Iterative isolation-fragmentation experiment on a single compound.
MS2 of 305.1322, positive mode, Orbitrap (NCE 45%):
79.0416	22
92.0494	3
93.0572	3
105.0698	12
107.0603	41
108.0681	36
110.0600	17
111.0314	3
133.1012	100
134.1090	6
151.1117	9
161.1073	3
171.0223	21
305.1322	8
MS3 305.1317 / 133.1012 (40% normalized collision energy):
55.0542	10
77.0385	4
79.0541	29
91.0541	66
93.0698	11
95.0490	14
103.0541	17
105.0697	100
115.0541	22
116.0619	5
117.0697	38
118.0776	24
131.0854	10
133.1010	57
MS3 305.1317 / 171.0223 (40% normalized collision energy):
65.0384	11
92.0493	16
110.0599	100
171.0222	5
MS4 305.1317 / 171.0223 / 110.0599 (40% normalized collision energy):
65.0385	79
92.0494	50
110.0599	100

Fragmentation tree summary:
C16H21N2O2S+, minus C6H8N2O2S gives C10H13+
C16H21N2O2S+, minus C10H14 gives C6H7N2O2S+
{"adduct": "[M+H]+", "formula": "C16H20N2O2S", "smiles": "Cc1cc(C)c(C)c(S(=O)(=O)NCc2ccccn2)c1C"}
